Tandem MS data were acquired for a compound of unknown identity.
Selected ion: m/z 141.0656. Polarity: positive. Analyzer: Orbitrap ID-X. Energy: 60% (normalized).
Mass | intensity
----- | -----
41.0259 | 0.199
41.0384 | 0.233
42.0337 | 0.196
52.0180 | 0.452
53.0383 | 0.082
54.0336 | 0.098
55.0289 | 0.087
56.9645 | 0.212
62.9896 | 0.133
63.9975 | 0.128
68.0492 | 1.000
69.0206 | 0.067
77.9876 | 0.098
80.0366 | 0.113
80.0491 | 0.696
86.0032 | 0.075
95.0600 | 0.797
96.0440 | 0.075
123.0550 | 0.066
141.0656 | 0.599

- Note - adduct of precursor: [M+H]+
- Precursor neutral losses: CH2O2 (formic acid (or H2O + CO)) to 95.0600
- MolecularFormula: C6H8N2O2
- Give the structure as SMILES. CCc1ncc(C(=O)O)[nH]1
- Exam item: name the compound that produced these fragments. 2-Ethyl-1H-imidazole-4-carboxylic acid
